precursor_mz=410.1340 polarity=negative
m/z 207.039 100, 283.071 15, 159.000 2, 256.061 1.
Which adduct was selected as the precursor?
[M-H]-
Elemental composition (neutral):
C19H20F3N3O4
Major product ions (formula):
283.071 C13H10F3N2O2-; 207.039 C7H6F3N2O2-
What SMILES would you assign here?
CCOC(=O)c1cnn(-c2ccc(C(=O)NCC3CCOC3)cc2)c1C(F)(F)F
Substance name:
ethyl 1-(4-{[(oxolan-3-yl)methyl]carbamoyl}phenyl)-5-(trifluoromethyl)-1H-pyrazole-4-carboxylate
Instrument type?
Bruker timsTOF Pro 2
Collision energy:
40 eV
Collision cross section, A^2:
204.5
